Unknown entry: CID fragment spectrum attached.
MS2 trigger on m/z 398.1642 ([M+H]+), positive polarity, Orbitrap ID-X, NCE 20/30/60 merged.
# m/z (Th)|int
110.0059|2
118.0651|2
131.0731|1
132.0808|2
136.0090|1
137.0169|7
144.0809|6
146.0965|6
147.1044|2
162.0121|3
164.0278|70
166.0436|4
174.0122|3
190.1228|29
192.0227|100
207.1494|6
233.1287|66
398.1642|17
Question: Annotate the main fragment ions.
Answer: 233.1287 C13H17N2O2+, 192.0227 C8H6N3OS+, 190.1228 C12H16NO+, 164.0278 C7H6N3S+, 137.0169 C6H5N2S+
Question: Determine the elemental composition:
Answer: C20H23N5O2S
Question: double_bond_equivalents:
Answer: 12
Question: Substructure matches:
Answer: amide; aniline nitrogen; benzene ring; morpholine; thiophene
Question: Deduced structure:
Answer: CNc1c(C(=O)NCCc2ccccc2N2CCOCC2)sc2nccnc12
